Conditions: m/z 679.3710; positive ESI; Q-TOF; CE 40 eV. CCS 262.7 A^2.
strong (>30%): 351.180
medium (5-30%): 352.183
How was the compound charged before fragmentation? [2M+Na]+. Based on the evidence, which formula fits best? C18H24N4O2. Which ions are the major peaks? 351.180 C18H24N4NaO2+.
